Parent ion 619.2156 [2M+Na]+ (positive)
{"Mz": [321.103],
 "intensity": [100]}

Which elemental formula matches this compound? C14H16F2N2O3
Instrument: Bruker timsTOF Pro 2
Collision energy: 20 eV
CCS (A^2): 243.2
